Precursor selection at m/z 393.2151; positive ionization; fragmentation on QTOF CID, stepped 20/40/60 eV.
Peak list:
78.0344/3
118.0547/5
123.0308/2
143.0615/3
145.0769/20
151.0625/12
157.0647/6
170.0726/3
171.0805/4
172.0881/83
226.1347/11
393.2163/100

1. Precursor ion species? [M+H]+
2. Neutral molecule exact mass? 392.2073
3. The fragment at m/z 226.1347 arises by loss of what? C6H9N5O
4. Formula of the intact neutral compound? C20H24N8O
5. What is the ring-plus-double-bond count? 13
6. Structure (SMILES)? CC1(C)Cc2c(cnn2-c2ccccn2)CN(C(=O)c2nc3n(n2)CCCN3)C1
